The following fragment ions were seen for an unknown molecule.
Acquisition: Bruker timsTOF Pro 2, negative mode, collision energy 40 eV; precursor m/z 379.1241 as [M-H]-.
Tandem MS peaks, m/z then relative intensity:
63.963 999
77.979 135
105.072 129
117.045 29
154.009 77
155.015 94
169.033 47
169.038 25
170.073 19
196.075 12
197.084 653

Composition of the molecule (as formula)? C20H20N4O2S
What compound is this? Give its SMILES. Cc1cc2nc(NCCS(=O)(=O)Cc3ccccc3)c3ccccc3n2n1
Identified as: 2-methyl-N-(2-phenylmethanesulfonylethyl)pyrazolo[1,5-a]quinazolin-5-amine
